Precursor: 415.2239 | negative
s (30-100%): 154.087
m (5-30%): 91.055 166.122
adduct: [M-H]-
formula: C23H32N2O5
fragments: 154.087 C8H12NO2-, 91.055 C7H7-
smiles: O=C(C(C)NC(CCc1ccccc1)C(=O)OCC)N1C(C(=O)O)CC2CCCC21
name: Ramipril (Altace)
instrument: Orbitrap ID-X
collision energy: NCE 60
